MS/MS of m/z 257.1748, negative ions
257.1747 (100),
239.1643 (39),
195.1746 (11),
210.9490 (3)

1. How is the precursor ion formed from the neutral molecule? [M-H]-
2. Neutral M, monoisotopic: 258.1831
3. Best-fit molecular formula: C14H26O4
4. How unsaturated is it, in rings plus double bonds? 2
5. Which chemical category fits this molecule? Lipids and lipid-like molecules > Fatty Acyls > Fatty acids and conjugates
6. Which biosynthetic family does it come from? Fatty acids; Fatty Acids and Conjugates; Dicarboxylic acids
7. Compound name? Tetradecanedioic acid
8. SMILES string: O=C(O)CCCCCCCCCCCCC(=O)O
9. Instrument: Orbitrap ID-X
10. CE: NCE 20%
